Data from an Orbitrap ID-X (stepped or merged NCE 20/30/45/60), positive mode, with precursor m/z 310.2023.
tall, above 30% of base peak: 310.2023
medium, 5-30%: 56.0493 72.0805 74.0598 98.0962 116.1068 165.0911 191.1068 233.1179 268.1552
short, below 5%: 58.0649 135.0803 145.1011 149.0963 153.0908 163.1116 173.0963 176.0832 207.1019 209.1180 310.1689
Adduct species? [M+H]+. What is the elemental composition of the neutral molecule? C17H27NO4. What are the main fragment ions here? 233.1179 C14H17O3+; 191.1068 C12H15O2+; 165.0911 C10H13O2+; 116.1068 C6H14NO+; 98.0962 C6H12N+; 74.0598 C3H8NO+; 72.0805 C4H10N+; 56.0493 C3H6N+. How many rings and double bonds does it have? 5. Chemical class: Benzenoids > Phenol esters. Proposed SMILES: CC(=O)Oc1c(C)cc(OCC(O)CNC(C)C)c(C)c1C. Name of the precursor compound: Metipranolol.
